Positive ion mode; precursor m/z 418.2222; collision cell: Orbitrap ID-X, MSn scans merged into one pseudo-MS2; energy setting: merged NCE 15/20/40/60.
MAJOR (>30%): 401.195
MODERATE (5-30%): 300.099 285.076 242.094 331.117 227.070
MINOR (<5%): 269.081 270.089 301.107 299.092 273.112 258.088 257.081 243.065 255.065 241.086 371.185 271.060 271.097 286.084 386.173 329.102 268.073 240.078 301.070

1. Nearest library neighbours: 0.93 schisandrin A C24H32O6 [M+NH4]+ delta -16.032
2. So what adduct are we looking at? [M+NH4]+
3. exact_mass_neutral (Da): 400.1886
4. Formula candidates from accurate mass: C23H28O6 (-0.5 ppm), C15H32N2O8S (+1.1 ppm), C18H29ClN4O4 (+1.6 ppm), C16H25F5N4O2 (-3.5 ppm), C16H33FN2O4S2 (+4.5 ppm); 48 CHNOPSFCl formulas within 5 ppm
5. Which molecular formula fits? C23H28O6
6. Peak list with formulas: 401.195 C23H29O6+; 300.099 C17H16O5+; 285.076 C16H13O5+
7. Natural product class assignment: Shikimates and Phenylpropanoids / Lignans / Dibenzocyclooctadienes lignans
8. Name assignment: Schisandrin B
9. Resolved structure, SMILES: C1(C)Cc2cc(OC)c(OC)c(OC)c2-c2c(cc3c(c2OC)OCO3)CC1C
